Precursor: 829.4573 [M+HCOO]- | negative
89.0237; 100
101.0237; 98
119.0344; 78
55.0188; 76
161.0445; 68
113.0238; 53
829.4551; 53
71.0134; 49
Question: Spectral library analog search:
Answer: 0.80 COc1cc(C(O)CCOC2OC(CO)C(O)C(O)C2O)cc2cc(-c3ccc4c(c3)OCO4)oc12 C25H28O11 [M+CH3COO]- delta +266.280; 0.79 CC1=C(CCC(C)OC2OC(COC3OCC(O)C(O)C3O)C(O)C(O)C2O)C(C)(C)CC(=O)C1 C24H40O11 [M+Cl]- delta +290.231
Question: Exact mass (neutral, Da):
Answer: 784.4609
Question: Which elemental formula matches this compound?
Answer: C41H68O14
Question: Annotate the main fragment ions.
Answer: 161.0445 C6H9O5-, 119.0344 C4H7O4-, 113.0238 C5H5O3-, 101.0237 C4H5O3-, 89.0237 C3H5O3-, 71.0134 C3H3O2-, 55.0188 C3H3O-
Question: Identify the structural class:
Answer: Lipids and lipid-like molecules > Steroids and steroid derivatives > Steroidal glycosides
Question: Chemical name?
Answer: Astragaloside IV
Question: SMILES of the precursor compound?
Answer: CC(C)(O)C1CCC(C)(C2C(O)CC3(C)C4CC(OC5OC(CO)C(O)C(O)C5O)C5C(C)(C)C(OC6OCC(O)C(O)C6O)CCC56CC46CCC23C)O1
Question: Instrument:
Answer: Orbitrap ID-X, MSn scans merged into one pseudo-MS2
Question: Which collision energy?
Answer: NCE 20/30/40/60 merged
